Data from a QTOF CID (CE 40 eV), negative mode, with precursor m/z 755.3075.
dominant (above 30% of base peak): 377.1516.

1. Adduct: [2M-H]-
2. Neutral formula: C22H22N2O4
3. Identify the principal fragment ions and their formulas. 377.1516 C22H21N2O4-
